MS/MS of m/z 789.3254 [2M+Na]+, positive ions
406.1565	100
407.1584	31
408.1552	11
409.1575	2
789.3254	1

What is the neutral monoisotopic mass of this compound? 383.1667. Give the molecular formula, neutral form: C21H25N3O2S. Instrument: Bruker timsTOF Pro 2. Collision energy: 20/40/60 eV combined. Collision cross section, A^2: 286.4.
